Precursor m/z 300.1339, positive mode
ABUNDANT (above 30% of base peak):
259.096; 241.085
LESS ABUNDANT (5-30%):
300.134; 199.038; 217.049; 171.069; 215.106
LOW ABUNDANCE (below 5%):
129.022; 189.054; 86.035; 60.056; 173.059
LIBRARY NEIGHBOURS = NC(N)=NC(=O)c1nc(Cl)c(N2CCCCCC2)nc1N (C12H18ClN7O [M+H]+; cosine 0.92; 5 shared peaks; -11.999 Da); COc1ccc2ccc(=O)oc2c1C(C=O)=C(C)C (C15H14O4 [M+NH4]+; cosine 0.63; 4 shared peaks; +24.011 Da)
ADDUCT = [M+H]+
NEUTRAL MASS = 299.1261
FORMULA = C11H18ClN7O
FRAGMENTS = 215.106 C9H16ClN4+
GROUPS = guanidine; aryl chloride
NAME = EIPA
SMILES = CCN(c1nc(N)c(C(=O)N=C(N)N)nc1Cl)C(C)C
INSTRUMENT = Orbitrap ID-X
COLLISION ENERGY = NCE 30
